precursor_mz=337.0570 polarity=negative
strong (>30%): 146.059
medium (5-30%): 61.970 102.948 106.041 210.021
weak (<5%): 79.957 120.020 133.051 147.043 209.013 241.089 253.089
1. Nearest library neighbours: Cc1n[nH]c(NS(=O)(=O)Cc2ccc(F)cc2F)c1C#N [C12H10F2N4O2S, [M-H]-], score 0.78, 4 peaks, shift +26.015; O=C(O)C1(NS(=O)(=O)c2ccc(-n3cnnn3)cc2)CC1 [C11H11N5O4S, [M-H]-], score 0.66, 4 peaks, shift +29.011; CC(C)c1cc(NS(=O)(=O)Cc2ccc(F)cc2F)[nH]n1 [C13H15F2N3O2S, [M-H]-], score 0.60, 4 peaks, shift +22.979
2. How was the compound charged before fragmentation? [M-H]-
3. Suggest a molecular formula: C14H12F2N4O2S
4. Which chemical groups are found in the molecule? sulfonamide, benzene ring, pyrazole, pyrimidine, aryl fluoride
5. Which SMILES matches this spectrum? c1(C)cc2ncc(NS(=O)(=O)Cc3cc(F)ccc3F)cn2n1
6. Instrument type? Orbitrap ID-X
7. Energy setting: NCE 45
